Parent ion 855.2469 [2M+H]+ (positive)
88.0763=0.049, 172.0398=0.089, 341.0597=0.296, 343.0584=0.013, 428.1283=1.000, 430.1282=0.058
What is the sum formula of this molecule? C21H21N3O5S. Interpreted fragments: 172.0398 C10H6NO2+, 88.0763 C4H10NO+. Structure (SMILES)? O=C(NCc1ccccc1S(=O)(=O)N1CCOCC1)c1cc(O)nc2ccccc12. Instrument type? Bruker timsTOF Pro 2. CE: 40 eV. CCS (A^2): 277.3.
